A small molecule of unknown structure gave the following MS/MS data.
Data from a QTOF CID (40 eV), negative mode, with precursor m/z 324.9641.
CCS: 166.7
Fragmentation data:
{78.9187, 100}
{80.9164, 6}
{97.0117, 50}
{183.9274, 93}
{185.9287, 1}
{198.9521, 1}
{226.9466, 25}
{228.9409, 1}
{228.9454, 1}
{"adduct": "[M-H]-", "neutral_mass": "325.9725", "precursor_ion": "C12H10BrN2O2S-", "fragments": "183.9274 C5HBrN2O-, 97.0117 C5H5S-, 78.9187 Br-", "diagnostic_ions": "78.9187 = bromide", "formula": "C12H11BrN2O2S", "rdbe": "8", "groups": "amide; pyridine; thiophene; aryl bromide", "smiles": "Cc1ccc(C(=O)Nc2cc(Br)c(=O)n(C)c2)s1"}
